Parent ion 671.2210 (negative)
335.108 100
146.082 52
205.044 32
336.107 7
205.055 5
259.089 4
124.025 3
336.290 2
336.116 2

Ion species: [2M-H]-
Formula: C16H20N2O4S
Which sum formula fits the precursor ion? C32H39N4O8S2-
Connectivity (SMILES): COCC(C)(CC(=O)O)NC(=O)CCc1nc2ccccc2s1
MS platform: Bruker timsTOF Pro 2
Energy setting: 40 eV
CCS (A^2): 251.9
